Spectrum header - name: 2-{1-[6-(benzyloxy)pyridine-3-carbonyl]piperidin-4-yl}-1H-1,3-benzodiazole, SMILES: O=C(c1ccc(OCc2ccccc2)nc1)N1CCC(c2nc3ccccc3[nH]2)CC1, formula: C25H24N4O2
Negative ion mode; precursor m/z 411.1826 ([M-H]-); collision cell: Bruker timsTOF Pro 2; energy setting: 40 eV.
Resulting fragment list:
strong (>30%): 93.0225 121.0172 171.0925 175.0511 183.0930 198.1037 319.1208 411.1839
medium (5-30%): 149.0360 161.0354 163.0517 227.0821
